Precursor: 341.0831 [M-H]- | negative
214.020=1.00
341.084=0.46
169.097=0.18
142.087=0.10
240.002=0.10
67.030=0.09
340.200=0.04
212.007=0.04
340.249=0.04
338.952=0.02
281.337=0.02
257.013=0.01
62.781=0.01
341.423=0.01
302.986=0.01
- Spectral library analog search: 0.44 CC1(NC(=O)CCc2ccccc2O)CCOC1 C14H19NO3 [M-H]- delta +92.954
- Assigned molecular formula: C16H20Cl2N2O2
- Which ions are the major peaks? 214.020 C10H10Cl2N-, 169.097 C8H13N2O2-, 142.087 C7H12NO2-, 67.030 C3H3N2-
- From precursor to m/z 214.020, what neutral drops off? C6H9NO2
- Substructures: urea, benzene ring, aryl chloride
- Inferred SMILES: CC1OCCC1NC(=O)NC1CC(c2ccc(Cl)c(Cl)c2)C1
- Can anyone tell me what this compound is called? 1-[(2R,3R)-2-methyloxolan-3-yl]-3-[(1r,3r)-3-(3,4-dichlorophenyl)cyclobutyl]urea
- Instrument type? Bruker timsTOF Pro 2
- Collision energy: 20/40/60 eV combined
- Collision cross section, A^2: 188.7
